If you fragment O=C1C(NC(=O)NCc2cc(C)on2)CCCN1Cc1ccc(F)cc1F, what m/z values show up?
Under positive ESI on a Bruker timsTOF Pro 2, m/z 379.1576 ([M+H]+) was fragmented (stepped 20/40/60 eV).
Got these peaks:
strong (>30%): 127.036 [C7H5F2+] 241.116 [C12H15F2N2O+]
medium (5-30%): 113.071 [C5H9N2O+] 196.094 [C11H12F2N+] 267.095 [C13H13F2N2O2+]
weak (<5%): 70.065 [C4H8N+] 96.045 [C5H6NO+] 223.105 [C12H13F2N2+] 379.157 [C18H21F2N4O3+]
CCS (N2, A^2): 185.8
